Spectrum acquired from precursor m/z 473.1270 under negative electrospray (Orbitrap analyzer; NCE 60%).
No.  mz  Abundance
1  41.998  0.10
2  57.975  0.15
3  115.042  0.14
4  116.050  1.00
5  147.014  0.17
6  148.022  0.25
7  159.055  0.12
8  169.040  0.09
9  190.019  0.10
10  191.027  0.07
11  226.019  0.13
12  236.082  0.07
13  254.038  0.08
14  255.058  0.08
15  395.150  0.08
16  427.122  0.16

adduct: [M+HCOO]-
neutral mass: 428.1307
candidate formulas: C17H23F3O9 (-1.4 ppm), C12H21FN6O10 (-3.6 ppm), C14H23F2N4O7P (+3.6 ppm), C24H20N4O2S (-4.4 ppm); 124 CHNOPSFCl formulas within 5 ppm
formula: C24H20N4O2S
fragments: 427.122 C24H19N4O2S-; 148.022 C8H6NS-; 147.014 C8H5NS-; 116.050 C8H6N-; 115.042 C8H5N-
rdbe: 17
name: N-[(6-ETHYL-5-OXO-5,6-DIHYDROPYRIDO[2,3-B][1,5]BENZOTHIAZEPIN-9-YL)METHYL]-1H-INDOLE-4-CARBOXAMIDE
smiles: c1cc(C(=O)NCc2ccc3c(c2)Sc2ncccc2C(=O)N3CC)c2cc[nH]c2c1
